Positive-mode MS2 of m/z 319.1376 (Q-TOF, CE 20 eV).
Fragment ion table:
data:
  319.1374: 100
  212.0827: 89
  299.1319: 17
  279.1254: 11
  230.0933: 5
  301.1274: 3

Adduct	[M+H]+
Formula	C16H16F2N4O
Name	5-cyclopropyl-N-[1-(difluoromethyl)cyclopropyl]-1-phenyl-1H-1,2,4-triazole-3-carboxamide
Smiles	O=C(NC1(C(F)F)CC1)c1nc(C2CC2)n(-c2ccccc2)n1
